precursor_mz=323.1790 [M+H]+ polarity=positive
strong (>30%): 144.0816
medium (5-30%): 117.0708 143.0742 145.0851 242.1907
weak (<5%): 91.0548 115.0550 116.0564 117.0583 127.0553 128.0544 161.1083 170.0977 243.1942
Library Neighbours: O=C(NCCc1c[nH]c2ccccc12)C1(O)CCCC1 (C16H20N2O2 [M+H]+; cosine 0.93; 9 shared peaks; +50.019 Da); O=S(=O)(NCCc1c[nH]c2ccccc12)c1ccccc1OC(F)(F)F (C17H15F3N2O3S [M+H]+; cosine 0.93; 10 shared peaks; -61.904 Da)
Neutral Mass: 322.1715
Formula: C17H26N2O2S
Precursor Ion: C17H27N2O2S+
Fragments: 144.0816 C10H10N+; 143.0742 C10H9N+; 127.0553 C10H7+; 115.0550 C9H7+
Smiles: c1ccc2c(CCNS(=O)(=O)C(CCC)CCC)c[nH]c2c1
Instrument: Bruker timsTOF Pro 2
Collision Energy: stepped 20/40/60 eV
Ccs: 184.2
